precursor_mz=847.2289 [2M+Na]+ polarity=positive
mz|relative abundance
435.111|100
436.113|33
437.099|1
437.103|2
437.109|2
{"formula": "C20H20N4O4S", "instrument": "Bruker timsTOF Pro 2", "collision_energy": "20 eV", "ccs": "280.5"}
